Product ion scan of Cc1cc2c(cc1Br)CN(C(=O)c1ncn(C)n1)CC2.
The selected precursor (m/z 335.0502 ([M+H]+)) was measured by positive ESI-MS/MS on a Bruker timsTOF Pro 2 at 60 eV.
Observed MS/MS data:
ABUNDANT (above 30% of base peak): 79.043,110.035 [C4H4N3O+],115.055 [C9H7+],129.070 [C10H9+] | LESS ABUNDANT (5-30%): 83.025,128.063 [C10H8+],130.078 [C10H10+] | LOW ABUNDANCE (below 5%): 78.034,144.082 [C10H10N+]
Collision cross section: 169.9
